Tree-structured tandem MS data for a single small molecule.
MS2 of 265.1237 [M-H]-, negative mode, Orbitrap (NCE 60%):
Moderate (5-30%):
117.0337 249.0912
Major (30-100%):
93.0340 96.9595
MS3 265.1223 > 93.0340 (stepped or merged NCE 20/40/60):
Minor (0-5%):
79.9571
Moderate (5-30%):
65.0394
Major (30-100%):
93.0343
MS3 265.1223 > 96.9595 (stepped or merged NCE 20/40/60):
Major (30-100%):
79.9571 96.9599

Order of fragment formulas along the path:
C18H17O2- -(C12H12O)-> C6H5O-
1. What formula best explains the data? C18H18O2
2. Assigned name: dienestrol
3. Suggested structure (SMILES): CC=C(C(=CC)c1ccc(O)cc1)c1ccc(O)cc1
